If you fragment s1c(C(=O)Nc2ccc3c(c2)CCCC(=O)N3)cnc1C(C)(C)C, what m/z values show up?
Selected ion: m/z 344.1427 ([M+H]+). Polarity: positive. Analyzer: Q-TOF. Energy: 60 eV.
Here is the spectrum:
83.991	20	C3H2NS+
86.007	100	C3H4NS+
112.023	57
121.077	26	C7H9N2+
126.038	56	C6H8NS+
127.046	54	C6H9NS+
147.093	18	C9H11N2+
176.096	19	C10H12N2O+
Ion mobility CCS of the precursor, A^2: 189.5
